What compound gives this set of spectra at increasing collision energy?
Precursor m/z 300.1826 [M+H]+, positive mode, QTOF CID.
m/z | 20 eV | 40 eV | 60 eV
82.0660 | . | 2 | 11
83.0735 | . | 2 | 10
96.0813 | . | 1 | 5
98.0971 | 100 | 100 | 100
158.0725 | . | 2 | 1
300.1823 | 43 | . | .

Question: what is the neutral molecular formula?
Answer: C16H21N5O
Question: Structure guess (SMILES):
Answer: CCC1(C(=O)NCc2cccc(-n3cncn3)c2)CCCN1
